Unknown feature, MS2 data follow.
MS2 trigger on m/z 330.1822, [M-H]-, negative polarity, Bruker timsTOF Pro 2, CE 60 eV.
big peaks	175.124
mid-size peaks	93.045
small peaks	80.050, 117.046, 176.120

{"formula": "C18H25N3O3", "smiles": "CC1CCCCN1c1cc(C(=O)N2CCC(C)(C(=O)O)C2)ccn1"}
